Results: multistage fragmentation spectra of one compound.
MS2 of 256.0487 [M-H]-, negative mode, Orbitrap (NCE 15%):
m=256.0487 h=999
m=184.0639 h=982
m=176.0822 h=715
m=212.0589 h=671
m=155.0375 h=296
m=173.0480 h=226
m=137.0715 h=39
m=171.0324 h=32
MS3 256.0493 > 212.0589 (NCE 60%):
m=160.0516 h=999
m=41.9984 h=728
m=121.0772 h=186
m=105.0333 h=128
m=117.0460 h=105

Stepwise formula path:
C10H11ClN3O3- -(CO2)-> C9H11ClN3O-
- MolecularFormula: C10H12ClN3O3
- Structure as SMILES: CC(C)c1ncc(Cl)c(C(=O)NCC(=O)O)n1
